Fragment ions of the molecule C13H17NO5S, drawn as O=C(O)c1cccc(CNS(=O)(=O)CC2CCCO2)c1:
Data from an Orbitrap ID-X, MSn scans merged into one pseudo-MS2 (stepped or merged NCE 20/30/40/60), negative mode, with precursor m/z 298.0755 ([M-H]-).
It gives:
61.9705;0.18 "NOS-", 63.9623;0.24 "O2S-", 64.9701;0.20 "HO2S-", 78.9732;0.78 "HNO2S-", 78.9854;0.14 "CH3O2S-", 79.9809;0.31 "H2NO2S-", 149.0272;0.05 "C5H9O3S-", 150.0557;0.36 "C8H8NO2-", 151.0429;0.07 "C5H11O3S-", 152.0174;0.06 "C7H6NOS-", 164.0383;1.00 "C5H10NO3S-", 170.0276;0.15 "C7H8NO2S-", 196.0068;0.05 "C8H6NO3S-", 214.0174;0.02 "C8H8NO4S-", 254.0850;0.06 "C12H16NO3S-", 298.0749;0.71 "C13H16NO5S-"
